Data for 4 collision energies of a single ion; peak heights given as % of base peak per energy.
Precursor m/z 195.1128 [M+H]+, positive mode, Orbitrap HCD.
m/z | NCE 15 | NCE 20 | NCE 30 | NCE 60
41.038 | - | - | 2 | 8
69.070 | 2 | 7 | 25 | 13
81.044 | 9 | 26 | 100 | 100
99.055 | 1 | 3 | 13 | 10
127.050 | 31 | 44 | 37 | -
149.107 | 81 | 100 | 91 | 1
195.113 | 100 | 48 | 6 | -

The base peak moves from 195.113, C10H15N2O2+, at the lowest energy to 81.044, C4H5N2+, at the highest.
1. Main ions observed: 149.107 C9H13N2+; 127.050 C5H7N2O2+; 99.055 C4H7N2O+; 81.044 C4H5N2+; 69.070 C5H9+
2. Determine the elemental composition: C10H14N2O2
3. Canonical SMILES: C1CCC(n2ccc(CC(=O)O)n2)C1
